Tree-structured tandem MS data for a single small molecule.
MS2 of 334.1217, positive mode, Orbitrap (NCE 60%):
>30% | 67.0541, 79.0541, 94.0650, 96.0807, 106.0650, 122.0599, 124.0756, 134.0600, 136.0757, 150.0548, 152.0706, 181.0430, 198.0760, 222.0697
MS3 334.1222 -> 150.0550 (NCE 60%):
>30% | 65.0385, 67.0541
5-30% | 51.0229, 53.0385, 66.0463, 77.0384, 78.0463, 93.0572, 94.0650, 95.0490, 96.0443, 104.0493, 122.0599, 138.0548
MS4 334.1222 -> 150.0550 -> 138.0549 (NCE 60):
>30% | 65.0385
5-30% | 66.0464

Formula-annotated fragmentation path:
C16H20N3O3S+ -(C8H12N2OS)-> C8H8NO2+ -(C)-> C7H8NO2+
Q: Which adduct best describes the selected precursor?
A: [M+H]+
Q: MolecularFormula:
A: C16H19N3O3S
Q: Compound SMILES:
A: O=C(Nc1nc2c(s1)CCCC2)c1coc(C2CCOCC2)n1
